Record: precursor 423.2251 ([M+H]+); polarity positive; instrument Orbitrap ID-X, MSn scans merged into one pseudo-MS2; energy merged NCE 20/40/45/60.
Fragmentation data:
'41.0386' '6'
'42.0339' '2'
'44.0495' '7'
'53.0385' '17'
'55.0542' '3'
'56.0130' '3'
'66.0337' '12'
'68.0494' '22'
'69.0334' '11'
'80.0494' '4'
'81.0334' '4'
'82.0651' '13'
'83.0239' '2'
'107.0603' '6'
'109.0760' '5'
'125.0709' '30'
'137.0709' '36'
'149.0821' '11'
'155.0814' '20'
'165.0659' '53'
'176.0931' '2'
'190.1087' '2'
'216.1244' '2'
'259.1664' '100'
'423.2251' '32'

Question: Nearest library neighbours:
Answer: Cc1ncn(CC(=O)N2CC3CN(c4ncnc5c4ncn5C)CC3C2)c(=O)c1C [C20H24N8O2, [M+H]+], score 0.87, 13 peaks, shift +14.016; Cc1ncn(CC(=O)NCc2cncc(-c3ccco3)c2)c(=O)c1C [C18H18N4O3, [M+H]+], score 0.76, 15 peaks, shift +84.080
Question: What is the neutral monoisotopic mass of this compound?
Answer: 422.2179
Question: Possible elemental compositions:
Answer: C21H26N8O2 (-0.1 ppm), C21H34F3O3P (-4.6 ppm), C16H34F3N2O5P (+4.9 ppm); 50 CHNOPSFCl formulas within 5 ppm
Question: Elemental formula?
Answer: C21H26N8O2
Question: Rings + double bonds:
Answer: 13
Question: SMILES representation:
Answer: CCc1nnc2ccc(N3CC4CN(C(=O)Cn5cnc(C)c(C)c5=O)CC4C3)nn12
